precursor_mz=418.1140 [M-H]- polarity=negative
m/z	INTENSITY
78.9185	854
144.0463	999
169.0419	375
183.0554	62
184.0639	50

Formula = C20H26BrN3O2
Precursor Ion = C20H25BrN3O2-
Smiles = O=C(Cc1c[nH]c2cccc(Br)c12)NCC1(N2CCCC2)CCOCC1
Name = 2-(4-bromo-1H-indol-3-yl)-N-{[4-(pyrrolidin-1-yl)oxan-4-yl]methyl}acetamide
Instrument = Bruker timsTOF Pro 2
Collision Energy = 60 eV
Ccs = 194.2
